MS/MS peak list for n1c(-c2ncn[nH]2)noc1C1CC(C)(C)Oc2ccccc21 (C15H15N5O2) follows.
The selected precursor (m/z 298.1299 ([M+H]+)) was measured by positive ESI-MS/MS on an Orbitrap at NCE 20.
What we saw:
161.096; 100
298.130; 90
148.039; 39
242.067; 32
110.046; 11
214.072; 7
204.088; 4
